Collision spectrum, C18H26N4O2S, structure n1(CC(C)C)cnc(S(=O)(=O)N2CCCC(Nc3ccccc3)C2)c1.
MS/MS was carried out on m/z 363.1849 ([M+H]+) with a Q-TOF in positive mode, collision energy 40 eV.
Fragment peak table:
187.054 (100), 216.080 (36), 270.127 (23), 214.065 (19), 155.064 (16), 83.073 (16), 173.075 (14), 160.018 (11), 82.066 (10), 205.064 (9), 84.081 (6), 128.053 (6)
Collision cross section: 187.5
